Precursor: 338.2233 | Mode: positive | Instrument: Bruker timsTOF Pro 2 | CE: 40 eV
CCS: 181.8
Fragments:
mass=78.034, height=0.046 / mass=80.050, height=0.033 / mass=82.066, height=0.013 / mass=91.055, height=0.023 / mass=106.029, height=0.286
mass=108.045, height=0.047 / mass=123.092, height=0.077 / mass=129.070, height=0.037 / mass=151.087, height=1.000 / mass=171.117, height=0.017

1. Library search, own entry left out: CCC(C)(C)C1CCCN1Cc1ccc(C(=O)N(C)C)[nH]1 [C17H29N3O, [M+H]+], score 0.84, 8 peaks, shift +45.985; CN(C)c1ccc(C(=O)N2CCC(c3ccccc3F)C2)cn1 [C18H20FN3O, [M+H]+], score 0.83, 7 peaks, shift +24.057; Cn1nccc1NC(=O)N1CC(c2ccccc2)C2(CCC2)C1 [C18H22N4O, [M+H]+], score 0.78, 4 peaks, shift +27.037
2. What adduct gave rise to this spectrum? [M+H]+
3. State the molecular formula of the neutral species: C21H27N3O
4. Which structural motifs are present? amide, tertiary amine, benzene ring
5. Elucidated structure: CN(C)C(=O)c1ccc(CN2CC3CCCCC32c2ccccc2)[nH]1
6. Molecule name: N,N-dimethyl-5-({6-phenyl-7-azabicyclo[4.2.0]octan-7-yl}methyl)-1H-pyrrole-2-carboxamide
